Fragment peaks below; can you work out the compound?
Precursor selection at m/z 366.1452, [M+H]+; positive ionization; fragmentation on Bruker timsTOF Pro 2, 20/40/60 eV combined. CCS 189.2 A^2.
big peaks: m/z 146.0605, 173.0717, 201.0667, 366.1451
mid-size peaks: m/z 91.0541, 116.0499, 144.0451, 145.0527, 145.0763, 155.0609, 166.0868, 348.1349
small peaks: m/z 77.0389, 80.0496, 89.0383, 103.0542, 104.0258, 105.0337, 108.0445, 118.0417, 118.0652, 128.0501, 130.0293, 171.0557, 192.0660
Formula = C20H19N3O4
Smiles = C(C(=O)Nc1ccc2c(c1)OCCCO2)c1nn(C)c(=O)c2ccccc12
